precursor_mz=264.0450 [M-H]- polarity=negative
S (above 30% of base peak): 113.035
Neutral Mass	265.0521
Formula	C11H11N3O3S
Smiles	CNC(=O)CNC(=O)c1cnc(-c2ccco2)s1
Instrument	Bruker timsTOF Pro 2
Collision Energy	40 eV
Ccs	172.4
